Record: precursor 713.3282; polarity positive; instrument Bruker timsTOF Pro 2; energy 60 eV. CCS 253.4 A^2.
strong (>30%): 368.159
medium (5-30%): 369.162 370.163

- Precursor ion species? [2M+Na]+
- What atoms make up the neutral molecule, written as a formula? C18H23N3O4
